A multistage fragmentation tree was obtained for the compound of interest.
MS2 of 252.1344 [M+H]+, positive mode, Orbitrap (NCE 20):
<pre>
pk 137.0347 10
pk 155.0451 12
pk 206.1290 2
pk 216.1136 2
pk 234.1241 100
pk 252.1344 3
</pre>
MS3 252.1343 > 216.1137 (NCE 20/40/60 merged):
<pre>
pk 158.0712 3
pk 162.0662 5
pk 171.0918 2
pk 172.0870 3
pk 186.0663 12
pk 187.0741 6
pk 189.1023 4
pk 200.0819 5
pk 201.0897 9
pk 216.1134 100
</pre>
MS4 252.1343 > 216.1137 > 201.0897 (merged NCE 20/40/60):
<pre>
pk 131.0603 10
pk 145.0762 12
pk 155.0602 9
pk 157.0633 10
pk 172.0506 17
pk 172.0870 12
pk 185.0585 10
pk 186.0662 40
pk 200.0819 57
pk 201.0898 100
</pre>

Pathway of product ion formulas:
C12H18N3O3+ -(H4O2)-> C12H14N3O+ -(CH3)-> C11H11N3O+
1. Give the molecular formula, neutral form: C12H17N3O3
2. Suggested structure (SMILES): CC1CCN(C(=O)c2c(C(=O)O)cnn2C)CC1
